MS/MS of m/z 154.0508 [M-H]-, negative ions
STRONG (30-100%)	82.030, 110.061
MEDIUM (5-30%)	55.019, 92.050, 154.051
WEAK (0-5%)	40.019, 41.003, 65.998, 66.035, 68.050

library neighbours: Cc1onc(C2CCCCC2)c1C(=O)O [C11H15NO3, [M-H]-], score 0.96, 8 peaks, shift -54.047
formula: C7H9NO3
fragments: 110.061 C6H8NO-; 92.050 C6H6N-; 82.030 C4H4NO-; 65.998 C3NO-
smiles: CCc1noc(C)c1C(=O)O
instrument: Orbitrap ID-X
collision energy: 20% (normalized)
